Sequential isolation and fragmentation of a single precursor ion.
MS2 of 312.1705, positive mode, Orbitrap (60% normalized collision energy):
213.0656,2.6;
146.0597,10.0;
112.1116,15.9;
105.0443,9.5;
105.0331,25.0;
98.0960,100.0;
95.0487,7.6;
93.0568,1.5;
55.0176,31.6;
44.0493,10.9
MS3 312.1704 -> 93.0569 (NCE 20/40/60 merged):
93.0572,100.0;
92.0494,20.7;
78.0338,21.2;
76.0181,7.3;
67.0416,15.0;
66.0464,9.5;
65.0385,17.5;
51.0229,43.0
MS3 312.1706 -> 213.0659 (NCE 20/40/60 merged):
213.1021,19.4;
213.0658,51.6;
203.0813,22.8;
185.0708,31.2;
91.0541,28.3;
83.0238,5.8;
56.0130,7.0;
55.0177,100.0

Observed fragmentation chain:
C18H22N3O2+ -(C12H15N2O2)-> C6H7N+
C18H22N3O2+ -(C6H13N)-> C12H9N2O2+
1. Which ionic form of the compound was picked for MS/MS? [M+H]+
2. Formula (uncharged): C18H21N3O2
3. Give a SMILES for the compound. O=C(Cn1cnc(-c2ccccc2)cc1=O)N1CCCCCC1
4. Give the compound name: 3-(2-(azepan-1-yl)-2-oxoethyl)-6-phenylpyrimidin-4(3H)-one
